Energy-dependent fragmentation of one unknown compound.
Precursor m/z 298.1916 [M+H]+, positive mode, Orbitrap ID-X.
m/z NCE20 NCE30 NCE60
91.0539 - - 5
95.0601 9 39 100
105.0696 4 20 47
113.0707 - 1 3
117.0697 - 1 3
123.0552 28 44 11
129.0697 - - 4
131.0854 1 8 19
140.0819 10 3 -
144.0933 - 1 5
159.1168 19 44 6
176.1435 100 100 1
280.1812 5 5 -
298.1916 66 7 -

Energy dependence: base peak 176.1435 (C12H18N+) at low CE -> 95.0601 (C5H7N2+) at high CE.
FRAGMENTS	176.1435 C12H18N+; 159.1168 C12H15+; 131.0854 C10H11+; 123.0552 C6H7N2O+; 105.0696 C8H9+; 95.0601 C5H7N2+
FORMULA	C18H23N3O
SMILES	Cc1ccc(C2CCCCN2C(=O)Cc2ccn(C)n2)cc1
